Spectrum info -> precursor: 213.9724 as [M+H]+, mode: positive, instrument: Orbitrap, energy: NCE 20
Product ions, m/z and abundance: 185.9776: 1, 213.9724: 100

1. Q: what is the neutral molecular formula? C8H4ClNO2S
2. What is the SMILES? O=C(O)c1nc2cc(Cl)ccc2s1
